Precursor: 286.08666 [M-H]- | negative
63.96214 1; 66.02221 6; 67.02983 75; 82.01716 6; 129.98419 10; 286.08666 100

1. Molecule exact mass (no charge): 287.0940
2. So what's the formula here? C11H17N3O4S
3. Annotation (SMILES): O=S(=O)(NC1CCOC2(CCOC2)C1)c1cn[nH]c1
4. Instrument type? Orbitrap ID-X
5. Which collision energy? stepped or merged NCE 20/45/60
